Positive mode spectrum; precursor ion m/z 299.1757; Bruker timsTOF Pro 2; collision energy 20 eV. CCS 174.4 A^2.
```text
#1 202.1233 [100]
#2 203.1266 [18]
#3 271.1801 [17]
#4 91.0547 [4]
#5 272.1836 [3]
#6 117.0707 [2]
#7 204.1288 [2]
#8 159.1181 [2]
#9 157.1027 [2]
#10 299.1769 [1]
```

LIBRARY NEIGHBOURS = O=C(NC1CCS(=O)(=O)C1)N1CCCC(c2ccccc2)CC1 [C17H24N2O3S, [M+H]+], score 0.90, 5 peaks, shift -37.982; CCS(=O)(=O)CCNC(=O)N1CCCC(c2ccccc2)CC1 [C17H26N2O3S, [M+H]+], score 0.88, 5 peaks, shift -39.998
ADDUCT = [M+H-NH3]+
FORMULA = C18H25N3O2
FRAGMENTS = 271.1801 C17H23N2O+, 202.1233 C13H16NO+, 91.0547 C7H7+
DIAGNOSTIC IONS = 91.0547 = benzyl/tropylium
SMILES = NC(=O)C1CCCN1C(=O)N1CCC(Cc2ccccc2)CC1
